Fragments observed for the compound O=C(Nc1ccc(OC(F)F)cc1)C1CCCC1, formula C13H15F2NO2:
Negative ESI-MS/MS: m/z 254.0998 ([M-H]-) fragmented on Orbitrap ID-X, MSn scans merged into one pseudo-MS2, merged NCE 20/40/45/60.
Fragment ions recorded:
Major (>30%) | 138.0361, 254.1006
Moderate (5-30%) | 78.0348, 90.0349, 106.0299, 107.0377, 118.0299, 134.0248, 136.0768, 186.0925
Minor (<5%) | 41.9983, 139.0201, 158.0424, 203.0954, 234.0940
